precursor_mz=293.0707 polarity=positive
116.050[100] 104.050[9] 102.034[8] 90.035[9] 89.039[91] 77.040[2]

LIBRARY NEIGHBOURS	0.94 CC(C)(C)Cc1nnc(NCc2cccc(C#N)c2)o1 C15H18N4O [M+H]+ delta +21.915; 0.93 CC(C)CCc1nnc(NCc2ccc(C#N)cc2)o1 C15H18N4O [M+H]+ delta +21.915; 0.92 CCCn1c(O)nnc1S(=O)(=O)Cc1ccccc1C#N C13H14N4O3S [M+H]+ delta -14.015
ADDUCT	[M+H]+
FORMULA	C12H12N4O3S
FRAGMENTS	116.050 C8H6N+, 104.050 C7H6N+, 89.039 C7H5+
DIAGNOSTIC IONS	77.040 = phenyl
GROUPS	nitrile; sulfonamide; benzene ring
SMILES	CCc1nc(NS(=O)(=O)Cc2ccc(C#N)cc2)no1
INSTRUMENT	Bruker timsTOF Pro 2
COLLISION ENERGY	60 eV
CCS	158.1
